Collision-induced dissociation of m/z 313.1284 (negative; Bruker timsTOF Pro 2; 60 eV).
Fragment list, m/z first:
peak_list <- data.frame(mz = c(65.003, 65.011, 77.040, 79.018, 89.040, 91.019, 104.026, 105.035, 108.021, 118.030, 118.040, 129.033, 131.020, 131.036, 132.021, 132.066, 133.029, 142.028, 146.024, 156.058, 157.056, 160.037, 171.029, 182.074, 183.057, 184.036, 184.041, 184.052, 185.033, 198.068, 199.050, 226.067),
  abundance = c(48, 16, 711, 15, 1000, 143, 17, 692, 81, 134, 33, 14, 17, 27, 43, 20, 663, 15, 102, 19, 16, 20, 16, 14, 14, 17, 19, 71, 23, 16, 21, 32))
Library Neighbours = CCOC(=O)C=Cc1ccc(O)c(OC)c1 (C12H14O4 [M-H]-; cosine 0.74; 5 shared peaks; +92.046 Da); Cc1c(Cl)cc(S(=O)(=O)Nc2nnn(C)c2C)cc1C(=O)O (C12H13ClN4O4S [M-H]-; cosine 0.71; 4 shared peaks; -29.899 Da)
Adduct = [M-H]-
Candidate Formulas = C13H21F3O5 (+5.0 ppm), C13H22ClF3N2O (-5.1 ppm), C16H26O2S2 (-5.6 ppm), C16H18N4O3 (-7.0 ppm); 43 CHNOPSFCl formulas within 10 ppm
Formula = C16H18N4O3
Fragments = 146.024 C8H4NO2-, 133.029 C8H5O2-, 108.021 C4H2N3O-, 105.035 C7H5O-, 89.040 C7H5-
Smiles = CN(C)CCn1ccc(NC(=O)c2coc3cc(O)ccc23)n1
